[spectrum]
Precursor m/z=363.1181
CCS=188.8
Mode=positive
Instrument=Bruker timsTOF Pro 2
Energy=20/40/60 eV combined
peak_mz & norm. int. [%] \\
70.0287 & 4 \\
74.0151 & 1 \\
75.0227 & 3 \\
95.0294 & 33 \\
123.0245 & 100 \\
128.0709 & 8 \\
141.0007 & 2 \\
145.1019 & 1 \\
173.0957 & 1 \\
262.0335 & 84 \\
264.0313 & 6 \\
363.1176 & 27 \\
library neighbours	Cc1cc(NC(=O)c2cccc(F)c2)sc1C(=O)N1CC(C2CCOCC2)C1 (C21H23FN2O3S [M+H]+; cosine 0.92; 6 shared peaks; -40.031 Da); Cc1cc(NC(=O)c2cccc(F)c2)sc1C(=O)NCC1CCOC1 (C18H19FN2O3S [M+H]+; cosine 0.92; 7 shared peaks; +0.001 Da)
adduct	[M+H]+
neutral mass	362.1100
formula	C18H19FN2O3S
smiles	Cc1cc(NC(=O)c2cccc(F)c2)sc1C(=O)N1CCOC(C)C1
name	3-fluoro-N-[4-methyl-5-(2-methylmorpholine-4-carbonyl)thiophen-2-yl]benzamide
